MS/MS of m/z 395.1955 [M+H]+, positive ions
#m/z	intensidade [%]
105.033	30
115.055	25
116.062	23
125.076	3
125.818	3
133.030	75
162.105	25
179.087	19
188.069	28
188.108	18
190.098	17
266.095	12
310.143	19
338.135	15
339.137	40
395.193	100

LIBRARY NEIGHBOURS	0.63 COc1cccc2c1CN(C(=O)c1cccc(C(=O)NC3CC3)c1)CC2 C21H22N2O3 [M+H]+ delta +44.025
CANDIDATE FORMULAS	C15H31Cl2F3N4 (+1.1 ppm), C23H26N2O4 (-2.6 ppm), C19H22N8O2 (+4.2 ppm), C11H29F3N8S2 (-6.7 ppm), C14H30F3N2O5P (+9.6 ppm); 90 CHNOPSFCl formulas within 10 ppm
FORMULA	C23H26N2O4
FRAGMENTS	339.137 C19H19N2O4+; 310.143 C19H20NO3+; 188.069 C11H10NO2+; 162.105 C11H14O+; 133.030 C8H5O2+; 116.062 C9H8+; 115.055 C9H7+; 105.033 C7H5O+
DIAGNOSTIC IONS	105.033 = benzoyl
SMILES	C1CC1NC(=O)c1cccc(C(=O)N2CCc3cc(OC)c(OC)cc3CC2)c1
INSTRUMENT	Bruker timsTOF Pro 2
COLLISION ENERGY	20/40/60 eV combined
CCS	247.9
